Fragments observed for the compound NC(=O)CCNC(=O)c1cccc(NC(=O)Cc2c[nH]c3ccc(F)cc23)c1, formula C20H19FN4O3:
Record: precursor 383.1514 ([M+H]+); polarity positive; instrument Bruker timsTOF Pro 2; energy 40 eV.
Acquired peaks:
146.0243 31
148.0564 10 C9H7FN+
212.0865 9
219.0918 4 C15H11N2+
239.0981 21 C15H12FN2+
295.0881 100 C17H12FN2O2+
